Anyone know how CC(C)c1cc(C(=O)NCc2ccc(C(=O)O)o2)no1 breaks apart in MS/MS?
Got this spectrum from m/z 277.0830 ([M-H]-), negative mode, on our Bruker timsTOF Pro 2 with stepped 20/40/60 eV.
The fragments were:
m/z & Relative & ion \\
110.061 & 100.0 & C6H8NO- \\
218.070 & 5.5 & C11H10N2O3- \\
137.036 & 5.4 & C6H5N2O2- \\
153.067 & 2.1 & C7H9N2O2- \\
